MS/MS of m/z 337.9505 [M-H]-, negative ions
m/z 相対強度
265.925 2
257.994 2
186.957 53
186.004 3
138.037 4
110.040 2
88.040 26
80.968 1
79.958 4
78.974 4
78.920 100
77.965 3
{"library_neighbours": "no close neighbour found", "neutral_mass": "338.9576", "formula": "C10H11BrFNO4S", "fragments": "186.957 C7H5BrF-, 88.040 C3H6NO2-, 78.920 Br-", "smiles": "CC(NS(=O)(=O)Cc1cc(F)ccc1Br)C(=O)O", "instrument": "Bruker timsTOF Pro 2", "collision_energy": "40 eV", "ccs": "159.1"}
